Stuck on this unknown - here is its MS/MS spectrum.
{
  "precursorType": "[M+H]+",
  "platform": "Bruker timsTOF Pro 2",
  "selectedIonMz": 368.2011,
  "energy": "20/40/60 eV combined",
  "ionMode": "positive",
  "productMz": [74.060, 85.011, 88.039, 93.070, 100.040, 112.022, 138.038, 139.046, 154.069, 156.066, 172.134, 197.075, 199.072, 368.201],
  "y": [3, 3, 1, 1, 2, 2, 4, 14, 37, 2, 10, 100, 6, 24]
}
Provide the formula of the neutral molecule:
C18H29N3O3S
Can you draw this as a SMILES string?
CC(C)c1nc(CCNC(=O)N2CCOC3(CCOCC3)CC2)cs1
